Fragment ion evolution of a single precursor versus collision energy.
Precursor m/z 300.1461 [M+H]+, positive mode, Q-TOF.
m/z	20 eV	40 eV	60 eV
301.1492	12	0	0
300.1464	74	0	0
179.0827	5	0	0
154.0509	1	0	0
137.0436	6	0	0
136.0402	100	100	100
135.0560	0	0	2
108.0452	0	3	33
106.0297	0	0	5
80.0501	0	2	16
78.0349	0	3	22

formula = C15H17N5O2
smiles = Cn1cccc(C(=O)N2CCN(c3ncccn3)CC2)c1=O
